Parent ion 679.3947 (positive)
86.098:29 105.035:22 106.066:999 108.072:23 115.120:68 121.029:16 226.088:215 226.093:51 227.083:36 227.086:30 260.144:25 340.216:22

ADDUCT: [2M+H]+
FORMULA: C20H25N3O2
DIAGNOSTIC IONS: 105.035 = benzoyl
RDBE: 10
SMILES: CCN1CCN(Cc2ccc(NC(=O)c3ccccc3O)cc2)CC1
INSTRUMENT: Bruker timsTOF Pro 2
COLLISION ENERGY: 60 eV
CCS: 264.9
